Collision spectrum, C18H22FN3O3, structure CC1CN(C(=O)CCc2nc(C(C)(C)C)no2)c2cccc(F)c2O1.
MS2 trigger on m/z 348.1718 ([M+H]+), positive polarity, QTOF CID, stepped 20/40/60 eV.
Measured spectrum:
mass_to_charge: 125.0361 y: 3
mass_to_charge: 138.0354 y: 11 label: C7H5FNO+
mass_to_charge: 152.0512 y: 4 label: C8H7FNO+
mass_to_charge: 154.0305 y: 3 label: C7H5FNO2+
mass_to_charge: 166.0669 y: 7 label: C9H9FNO+
mass_to_charge: 168.0825 y: 17 label: C9H11FNO+
mass_to_charge: 180.0825 y: 7 label: C10H11FNO+
mass_to_charge: 181.0976 y: 100 label: C9H13N2O2+
mass_to_charge: 194.0619 y: 3 label: C10H9FNO2+
mass_to_charge: 204.0825 y: 4 label: C12H11FNO+
mass_to_charge: 222.0932 y: 12 label: C12H13FNO2+
mass_to_charge: 250.0878 y: 36
mass_to_charge: 348.1723 y: 84 label: C18H23FN3O3+
Ion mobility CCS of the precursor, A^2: 186.2
